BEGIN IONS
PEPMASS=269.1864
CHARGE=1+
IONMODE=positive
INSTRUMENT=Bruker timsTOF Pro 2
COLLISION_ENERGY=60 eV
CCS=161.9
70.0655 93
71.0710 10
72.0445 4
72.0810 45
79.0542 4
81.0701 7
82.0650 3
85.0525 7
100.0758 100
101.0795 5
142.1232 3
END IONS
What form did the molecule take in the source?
[M+H]+
Indicative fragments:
100.0758 = methylene-morpholinium
Write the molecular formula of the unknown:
C14H24N2O3
Equivalents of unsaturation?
4
Functional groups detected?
amide, tertiary amine, morpholine
Structure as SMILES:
CN1CCOC(C(=O)N2CCOC3CCCCC32)C1
